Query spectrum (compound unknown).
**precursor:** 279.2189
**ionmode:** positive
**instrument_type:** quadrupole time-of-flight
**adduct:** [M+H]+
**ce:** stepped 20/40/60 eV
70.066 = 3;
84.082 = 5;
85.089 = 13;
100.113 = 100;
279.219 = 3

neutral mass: 278.2107
precursor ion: C15H27N4O+
fragments: 100.113 C6H14N+; 85.089 C5H11N+; 84.082 C5H10N+
diagnostic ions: 84.082 = tetrahydropyridinium (piperidine type)
formula: C15H26N4O
rdbe: 5
groups: amide, tertiary amine, piperidine, imidazole
smiles: CC(C)C(C(=O)N1CCC(c2c[nH]cn2)CC1)N(C)C
